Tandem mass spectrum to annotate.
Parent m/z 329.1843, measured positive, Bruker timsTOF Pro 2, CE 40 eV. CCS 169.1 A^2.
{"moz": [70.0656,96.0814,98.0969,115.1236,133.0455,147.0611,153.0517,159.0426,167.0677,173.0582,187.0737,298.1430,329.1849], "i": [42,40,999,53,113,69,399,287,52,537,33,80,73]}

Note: [M+H]+ assumed; M = 329.1843 - 1.0073 = 328.1770 Da.
33 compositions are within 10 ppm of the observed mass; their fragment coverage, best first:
C17H23F3N2O +2.4 ppm, 100%
C12H29N2O6P +2.1 ppm, 90%
C11H25FN4O6 +3.7 ppm, 79%
C15H20N8O +3.1 ppm, 77%
C20H22F2N2 +5.8 ppm, 65%
Fragment-based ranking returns C17H23F3N2O; error = +2.4 ppm, RDBE = 6.
Interpretation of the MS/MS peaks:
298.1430 C16H19F3NO+, loss of methylamine (CH5N)
173.0582 C9H8F3+, loss of C8H16N2O
159.0426 C8H6F3+, loss of C9H18N2O
115.1236 C6H15N2+, loss of C11H9F3O
98.0969 C6H12N+, loss of C11H12F3NO
Structural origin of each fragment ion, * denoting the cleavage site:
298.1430 *CCC(CC*)NC(=O)CC(C)c1ccccc1C(F)(F)F
173.0582 *C(C)c1ccccc1C(F)(F)F
159.0426 *C(*)c1ccccc1C(F)(F)F
115.1236 *NC1CCN(C)CC1
The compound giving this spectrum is N-(1-methylpiperidin-4-yl)-3-[2-(trifluoromethyl)phenyl]butanamide, C17H23F3N2O, SMILES CC(CC(=O)NC1CCN(C)CC1)c1ccccc1C(F)(F)F.
